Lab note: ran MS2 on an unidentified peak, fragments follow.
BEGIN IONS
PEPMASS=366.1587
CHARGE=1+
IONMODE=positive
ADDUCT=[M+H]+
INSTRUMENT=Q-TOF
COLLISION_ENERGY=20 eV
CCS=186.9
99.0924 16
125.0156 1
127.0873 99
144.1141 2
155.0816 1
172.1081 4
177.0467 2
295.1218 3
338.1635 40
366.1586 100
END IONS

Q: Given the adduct [M+H]+, what is the neutral mass? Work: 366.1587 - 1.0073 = 365.1514 Da.
Elemental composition C18H24ClN3O3 (+2.2 ppm, RDBE 8), picked from 71 formulas within 10 ppm.
Annotated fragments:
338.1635 C17H25ClN3O2+, loss of carbon monoxide (CO)
295.1218 C15H20ClN2O2+, loss of C3H5NO
172.1081 C7H14N3O2+, loss of C11H11ClO
127.0873 C6H11N2O+, loss of C12H14ClNO2
99.0924 C5H11N2+, loss of C13H14ClNO3
Confirmed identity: N-{3-[(4-chlorophenyl)methyl]oxolan-3-yl}-2-(4-methyl-3-oxopiperazin-1-yl)acetamide, C18H24ClN3O3, CN1CCN(CC(=O)NC2(Cc3ccc(Cl)cc3)CCOC2)CC1=O
Closely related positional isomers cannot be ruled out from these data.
